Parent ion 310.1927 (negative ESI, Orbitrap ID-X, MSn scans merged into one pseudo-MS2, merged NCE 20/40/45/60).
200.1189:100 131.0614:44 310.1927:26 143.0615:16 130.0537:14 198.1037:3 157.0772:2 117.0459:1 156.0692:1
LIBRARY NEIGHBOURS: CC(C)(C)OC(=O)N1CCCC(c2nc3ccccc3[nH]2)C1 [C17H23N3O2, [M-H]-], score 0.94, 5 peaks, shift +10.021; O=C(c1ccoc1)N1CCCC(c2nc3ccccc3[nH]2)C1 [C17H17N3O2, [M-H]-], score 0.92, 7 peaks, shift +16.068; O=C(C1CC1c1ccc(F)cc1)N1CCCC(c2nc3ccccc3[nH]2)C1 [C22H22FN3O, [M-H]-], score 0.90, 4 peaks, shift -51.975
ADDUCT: [M-H]-
CANDIDATE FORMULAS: C19H25N3O (+0.7 ppm), C16H26FN3O2 (-3.0 ppm), C17H30NO2P (-4.6 ppm), C14H25F4N3 (+4.9 ppm); 7 CHNOPSFCl formulas within 5 ppm
FORMULA: C19H25N3O
FRAGMENTS: 200.1189 C12H14N3-; 143.0615 C9H7N2-; 131.0614 C8H7N2-; 130.0537 C8H6N2-
RDBE: 9
GROUPS: amide, benzene ring, piperidine, imidazole
SMILES: O=C(C1CCCCC1)N1CCCC(c2nc3ccccc3[nH]2)C1
